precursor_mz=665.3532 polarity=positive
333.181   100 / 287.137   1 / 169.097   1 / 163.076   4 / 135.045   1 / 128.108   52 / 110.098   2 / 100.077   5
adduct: [2M+H]+
formula: C18H24N2O4
fragments: 333.181 C18H25N2O4+; 163.076 C10H11O2+; 128.108 C7H14NO+; 100.077 C5H10NO+
smiles: CCOC(=O)c1ccc(CNC(=O)N2CCOC3(CCC3)C2)cc1
name: ethyl 4-[({5-oxa-8-azaspiro[3.5]nonane-8-carbonyl}amino)methyl]benzoate
instrument: Bruker timsTOF Pro 2
collision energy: 20/40/60 eV combined
ccs: 259.2
